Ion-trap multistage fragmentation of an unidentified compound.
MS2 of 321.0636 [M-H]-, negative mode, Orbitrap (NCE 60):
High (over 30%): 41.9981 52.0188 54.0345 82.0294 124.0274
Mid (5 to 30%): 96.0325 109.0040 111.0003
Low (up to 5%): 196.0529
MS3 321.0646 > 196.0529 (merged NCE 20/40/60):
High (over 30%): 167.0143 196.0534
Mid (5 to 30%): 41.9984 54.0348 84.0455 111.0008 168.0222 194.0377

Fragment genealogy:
C15H14ClN2O4- -(C5H3NO3)-> C10H11ClNO-
Q: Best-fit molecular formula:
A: C15H15ClN2O4
Q: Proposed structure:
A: CCC(NC(=O)c1ncoc1C)(C(=O)O)c1ccc(Cl)cc1
